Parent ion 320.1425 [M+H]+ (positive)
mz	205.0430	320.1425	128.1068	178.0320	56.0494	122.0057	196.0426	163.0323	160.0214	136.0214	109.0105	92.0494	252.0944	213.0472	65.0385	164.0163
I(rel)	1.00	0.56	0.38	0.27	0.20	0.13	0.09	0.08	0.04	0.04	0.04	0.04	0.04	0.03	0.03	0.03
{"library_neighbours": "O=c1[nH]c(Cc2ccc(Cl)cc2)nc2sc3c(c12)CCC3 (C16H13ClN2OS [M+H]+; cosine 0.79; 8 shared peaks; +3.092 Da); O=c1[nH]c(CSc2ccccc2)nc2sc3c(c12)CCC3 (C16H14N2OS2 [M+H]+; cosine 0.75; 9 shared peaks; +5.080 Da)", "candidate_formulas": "C16H21N3O2S (-0.7 ppm), C11H21F4N3OS (+3.4 ppm), C9H24ClFN5O2P (+3.8 ppm), C9H18FN9OS (+4.1 ppm); 22 CHNOPSFCl formulas within 5 ppm", "formula": "C16H21N3O2S", "precursor_ion": "C16H22N3O2S+", "groups": "tertiary amine; morpholine; thiophene; pyrimidine", "smiles": "CC1OCCN(Cc2nc3sc4c(c3c(=O)[nH]2)CCC4)C1C", "instrument": "Orbitrap ID-X, MSn scans merged into one pseudo-MS2", "collision_energy": "stepped or merged NCE 20/40/45/60"}
